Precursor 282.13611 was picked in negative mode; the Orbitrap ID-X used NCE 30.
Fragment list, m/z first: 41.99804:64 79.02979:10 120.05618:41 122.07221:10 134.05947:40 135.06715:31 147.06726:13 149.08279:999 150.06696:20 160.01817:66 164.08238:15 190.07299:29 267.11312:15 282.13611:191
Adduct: [M-H]-
Formula: C15H17N5O
Smiles: CCc1nn(C)c2n[nH]c(NC(=O)c3ccc(C)cc3)c12
